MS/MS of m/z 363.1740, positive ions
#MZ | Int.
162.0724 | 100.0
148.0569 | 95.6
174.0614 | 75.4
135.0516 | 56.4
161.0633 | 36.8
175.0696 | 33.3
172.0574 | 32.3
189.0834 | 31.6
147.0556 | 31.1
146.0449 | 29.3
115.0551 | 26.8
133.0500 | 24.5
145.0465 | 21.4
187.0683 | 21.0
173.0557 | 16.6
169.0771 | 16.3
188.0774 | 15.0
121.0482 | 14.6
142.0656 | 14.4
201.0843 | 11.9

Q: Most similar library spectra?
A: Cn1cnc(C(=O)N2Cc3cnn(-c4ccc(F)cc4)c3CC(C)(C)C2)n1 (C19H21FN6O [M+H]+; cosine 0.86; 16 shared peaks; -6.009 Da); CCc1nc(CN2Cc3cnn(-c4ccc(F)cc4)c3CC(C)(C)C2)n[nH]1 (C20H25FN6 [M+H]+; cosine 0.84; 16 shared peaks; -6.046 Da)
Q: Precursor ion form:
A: [M+H]+
Q: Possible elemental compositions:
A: C17H20F2N6O (+0.2 ppm), C9H22ClF3N10 (-0.6 ppm), C19H26N2O3S (+0.9 ppm), C17H28F2N2S2 (+1.5 ppm), C20H19FN6 (+3.3 ppm); 75 CHNOPSFCl formulas within 10 ppm
Q: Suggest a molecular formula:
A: C20H19FN6
Q: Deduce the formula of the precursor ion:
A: C20H20FN6+
Q: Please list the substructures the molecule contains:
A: nitrile, benzene ring, pyrazole, pyrimidine, aryl fluoride
Q: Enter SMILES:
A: c1(N2Cc3cnn(-c4ccc(F)cc4)c3CC(C)(C)C2)ccnc(C#N)n1
Q: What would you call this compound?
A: 4-[1-(4-fluorophenyl)-7,7-dimethyl-1H,4H,5H,6H,7H,8H-pyrazolo[4,3-c]azepin-5-yl]pyrimidine-2-carbonitrile
Q: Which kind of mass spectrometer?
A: Bruker timsTOF Pro 2
Q: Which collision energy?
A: 60 eV
